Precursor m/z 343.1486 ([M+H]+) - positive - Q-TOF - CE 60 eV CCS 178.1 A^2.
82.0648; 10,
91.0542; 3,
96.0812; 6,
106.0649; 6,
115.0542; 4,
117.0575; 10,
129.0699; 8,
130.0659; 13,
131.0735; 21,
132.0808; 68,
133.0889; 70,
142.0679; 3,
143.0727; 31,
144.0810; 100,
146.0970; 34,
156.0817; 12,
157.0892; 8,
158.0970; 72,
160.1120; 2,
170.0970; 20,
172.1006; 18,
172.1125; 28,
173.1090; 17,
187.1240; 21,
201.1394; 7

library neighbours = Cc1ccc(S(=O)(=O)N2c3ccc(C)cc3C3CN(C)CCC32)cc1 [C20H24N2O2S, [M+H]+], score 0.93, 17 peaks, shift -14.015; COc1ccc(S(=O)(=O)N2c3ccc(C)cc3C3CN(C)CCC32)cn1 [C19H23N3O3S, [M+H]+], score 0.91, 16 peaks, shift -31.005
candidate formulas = C10H24FN6O2PS (+3.0 ppm), C19H22N2O2S (+3.3 ppm), C10H19N10O2P (-4.9 ppm), C11H19ClN10O (-5.4 ppm); 63 CHNOPSFCl formulas within 10 ppm
formula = C19H22N2O2S
fragments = 158.0970 C11H12N+; 146.0970 C10H12N+; 144.0810 C10H10N+; 133.0889 C9H11N+; 132.0808 C9H10N+
smiles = Cc1ccc2c(c1)C1CN(C)CCC1N2S(=O)(=O)c1ccccc1
